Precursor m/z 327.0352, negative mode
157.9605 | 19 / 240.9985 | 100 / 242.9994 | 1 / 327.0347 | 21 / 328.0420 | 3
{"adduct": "[M-H]-", "formula": "C13H17BrN2O3", "fragments": "240.9985 C9H10BrN2O-; 157.9605 C5H5BrN-", "groups": "carboxylic acid, amide, aryl bromide", "smiles": "CC(CN(C(=O)c1cc(Br)cn1C)C1CC1)C(=O)O", "instrument": "Bruker timsTOF Pro 2", "collision_energy": "20 eV", "ccs": "178.3"}
